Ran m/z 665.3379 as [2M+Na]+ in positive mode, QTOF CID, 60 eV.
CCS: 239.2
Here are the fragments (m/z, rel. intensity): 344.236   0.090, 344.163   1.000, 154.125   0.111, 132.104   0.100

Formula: C18H24FNO3
Smiles: C1CC(O)C(C2COCCN2C(=O)CCc2ccc(F)cc2)C1
